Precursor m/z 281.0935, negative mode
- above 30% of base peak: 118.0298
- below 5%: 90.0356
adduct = [M-H]-
neutral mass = 282.1004
candidate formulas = C16H14N2O3 (+1.2 ppm), C9H14N8OS (-1.2 ppm), C11H17F3N2OS (-2.1 ppm), C8H18N4O5S (+3.5 ppm); 34 CHNOPSFCl formulas within 10 ppm
formula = C16H14N2O3
fragments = 118.0298 C7H4NO-, 90.0356 C6H4N-
groups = amide, methoxy, nitrile, benzene ring
smiles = COc1ccc(NC(=O)COc2ccccc2C#N)cc1
instrument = Bruker timsTOF Pro 2
collision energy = 40 eV
ccs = 171.1
